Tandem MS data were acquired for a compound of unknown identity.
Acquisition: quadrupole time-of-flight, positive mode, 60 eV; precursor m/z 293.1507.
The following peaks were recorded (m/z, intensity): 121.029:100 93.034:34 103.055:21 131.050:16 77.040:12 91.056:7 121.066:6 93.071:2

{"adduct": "[M+H]+", "precursor_ion": "C15H21N2O4+", "diagnostic_ions": "77.040 = phenyl", "formula": "C15H20N2O4", "rdbe": "7", "groups": "amide; benzene ring; morpholine", "smiles": "CCOc1ccccc1C(=O)N1CCOC(C(=O)NC)C1", "name": "4-(2-ethoxybenzoyl)-N-methylmorpholine-2-carboxamide"}
